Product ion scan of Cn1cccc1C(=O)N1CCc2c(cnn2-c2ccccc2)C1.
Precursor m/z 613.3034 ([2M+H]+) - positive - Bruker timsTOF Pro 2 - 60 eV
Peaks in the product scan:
over 30%: [307.156]
5 to 30%: [108.045, 226.099]
